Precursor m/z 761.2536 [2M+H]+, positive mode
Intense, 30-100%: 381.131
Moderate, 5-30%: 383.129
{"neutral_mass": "380.1228", "formula": "C18H24N2O3S2", "instrument": "Bruker timsTOF Pro 2", "collision_energy": "20 eV", "ccs": "263.4"}
